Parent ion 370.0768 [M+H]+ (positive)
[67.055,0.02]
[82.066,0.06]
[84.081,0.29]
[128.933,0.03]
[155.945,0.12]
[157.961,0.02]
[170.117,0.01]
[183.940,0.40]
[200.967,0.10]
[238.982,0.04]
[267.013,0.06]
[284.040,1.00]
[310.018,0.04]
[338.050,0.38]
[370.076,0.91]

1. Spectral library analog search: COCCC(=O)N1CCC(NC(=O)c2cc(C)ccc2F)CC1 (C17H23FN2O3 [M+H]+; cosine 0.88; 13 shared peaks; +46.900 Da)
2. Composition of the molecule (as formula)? C15H20BrN3O3
3. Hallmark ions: 84.081 = tetrahydropyridinium (piperidine type)
4. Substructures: amide, methoxy, pyridine, piperidine, aryl bromide
5. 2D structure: COCCC(=O)N1CCC(NC(=O)c2ccncc2Br)CC1
6. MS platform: Bruker timsTOF Pro 2
7. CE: 20/40/60 eV combined
8. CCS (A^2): 176.0
